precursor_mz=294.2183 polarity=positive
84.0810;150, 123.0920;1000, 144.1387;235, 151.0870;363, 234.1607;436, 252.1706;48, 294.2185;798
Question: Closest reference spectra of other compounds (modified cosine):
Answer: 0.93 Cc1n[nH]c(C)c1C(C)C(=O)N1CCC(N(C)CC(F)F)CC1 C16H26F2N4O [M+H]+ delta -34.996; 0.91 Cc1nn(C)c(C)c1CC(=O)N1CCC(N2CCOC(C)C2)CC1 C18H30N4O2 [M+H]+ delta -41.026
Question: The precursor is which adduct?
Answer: [M+H]+
Question: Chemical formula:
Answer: C16H27N3O2
Question: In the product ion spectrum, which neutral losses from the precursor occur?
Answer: C3H6 (propene) to 252.1706
Question: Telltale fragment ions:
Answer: 84.0810 = tetrahydropyridinium (piperidine type)
Question: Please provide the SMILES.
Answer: Cc1n[nH]c(C)c1C(C)C(=O)N1CCC(OC(C)C)CC1
Question: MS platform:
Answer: Bruker timsTOF Pro 2
Question: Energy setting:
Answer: 20 eV
Question: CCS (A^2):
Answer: 181.2
